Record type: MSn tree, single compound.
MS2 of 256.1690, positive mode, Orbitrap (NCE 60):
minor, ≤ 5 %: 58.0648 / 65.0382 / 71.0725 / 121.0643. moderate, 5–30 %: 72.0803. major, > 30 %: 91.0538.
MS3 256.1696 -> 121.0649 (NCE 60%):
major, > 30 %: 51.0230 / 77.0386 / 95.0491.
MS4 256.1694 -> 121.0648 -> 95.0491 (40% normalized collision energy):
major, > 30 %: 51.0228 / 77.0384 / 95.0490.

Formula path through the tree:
C17H22NO+ -(C9H13N)-> C8H9O+ -(C2H2)-> C6H7O+
Question: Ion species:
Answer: [M]+
Question: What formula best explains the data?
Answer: C17H22NO+
Question: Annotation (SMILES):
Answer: C[N+](C)(CCOc1ccccc1)Cc1ccccc1
Question: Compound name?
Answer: Bephenium
